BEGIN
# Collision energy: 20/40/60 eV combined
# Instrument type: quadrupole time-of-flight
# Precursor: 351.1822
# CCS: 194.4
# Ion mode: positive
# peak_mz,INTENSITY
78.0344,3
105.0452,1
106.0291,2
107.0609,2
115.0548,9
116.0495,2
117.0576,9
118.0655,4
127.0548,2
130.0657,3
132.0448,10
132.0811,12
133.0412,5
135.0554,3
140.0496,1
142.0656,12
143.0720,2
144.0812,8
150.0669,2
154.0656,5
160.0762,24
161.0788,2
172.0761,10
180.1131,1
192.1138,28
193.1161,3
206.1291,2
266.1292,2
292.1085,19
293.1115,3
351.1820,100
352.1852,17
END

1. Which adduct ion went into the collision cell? [M+H]+
2. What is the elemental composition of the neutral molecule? C20H22N4O2
3. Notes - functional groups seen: amide, lactam, aniline nitrogen, benzene ring, pyridine, pyrrolidine
4. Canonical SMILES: CCCNC(=O)c1ccc(N2CCC3(C2)C(=O)Nc2ccccc23)nc1
